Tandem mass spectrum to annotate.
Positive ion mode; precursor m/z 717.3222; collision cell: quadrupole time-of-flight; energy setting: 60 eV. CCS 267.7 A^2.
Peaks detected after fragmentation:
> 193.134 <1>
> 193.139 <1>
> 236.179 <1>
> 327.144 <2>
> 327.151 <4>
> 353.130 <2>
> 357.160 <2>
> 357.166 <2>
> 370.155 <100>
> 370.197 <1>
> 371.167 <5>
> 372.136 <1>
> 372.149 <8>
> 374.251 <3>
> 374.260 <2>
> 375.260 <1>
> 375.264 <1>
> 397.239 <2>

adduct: [2M+Na]+
formula: C18H25N3O2S
smiles: O=C(N)NC(Cc1ccccc1)C(=O)N1CCSC2CCCCC21
